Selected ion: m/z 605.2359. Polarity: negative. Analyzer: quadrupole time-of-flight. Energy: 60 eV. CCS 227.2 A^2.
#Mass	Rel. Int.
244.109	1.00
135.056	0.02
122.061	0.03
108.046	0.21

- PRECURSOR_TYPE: [2M-H]-
- Exact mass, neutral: 303.1219
- What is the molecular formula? C15H17N3O4
- Functional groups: carboxylic acid; amide; benzene ring; pyrazole
- Assigned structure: CCn1ccc(CC(=O)Nc2cccc(OCC(=O)O)c2)n1
